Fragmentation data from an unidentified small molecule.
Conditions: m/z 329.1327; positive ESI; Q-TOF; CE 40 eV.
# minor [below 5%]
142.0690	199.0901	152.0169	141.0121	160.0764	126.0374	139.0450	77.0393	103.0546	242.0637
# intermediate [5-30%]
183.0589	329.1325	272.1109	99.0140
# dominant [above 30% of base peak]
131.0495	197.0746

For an [M+H]+ ion, the uncharged species has mass 329.1327 - 1.0073 = 328.1254 Da.
Taking C18H20N2O2S from the 62 candidates at 10 ppm (+2.7 ppm error, RDBE 10).
Working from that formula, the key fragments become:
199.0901 C9H15N2OS+, loss of C9H6O
197.0746 C9H13N2OS+, loss of C9H8O
183.0589 C8H11N2OS+, loss of C10H10O
142.0690 C7H12NS+, loss of C11H9NO2
131.0495 C9H7O+, loss of C9H14N2OS
Formula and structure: C18H20N2O2S; CN(Cc1cc2ccccc2o1)C(=O)c1scnc1C(C)(C)C
